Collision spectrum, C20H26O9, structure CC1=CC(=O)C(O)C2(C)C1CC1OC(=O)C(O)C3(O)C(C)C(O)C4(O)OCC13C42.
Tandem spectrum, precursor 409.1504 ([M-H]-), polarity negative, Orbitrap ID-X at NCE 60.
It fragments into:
{"peakList": {"44.9977": [8, "CHO2-"],"71.0134": [9, "C3H3O2-"],"99.0447": [10, "C5H7O2-"],"111.0812": [13, "C7H11O-"],"121.0655": [27, "C8H9O-"],"136.0527": [10, "C8H8O2-"],"137.0604": [100, "C8H9O2-"],"139.0761": [99, "C8H11O2-"],"149.0605": [28, "C9H9O2-"],"151.0761": [18, "C9H11O2-"],"163.0761": [9, "C10H11O2-"],"173.0970": 10,"191.1076": [39, "C12H15O2-"],"253.1237": 14,"271.1346": [18, "C17H19O3-"],"289.1454": [22, "C17H21O4-"]}}
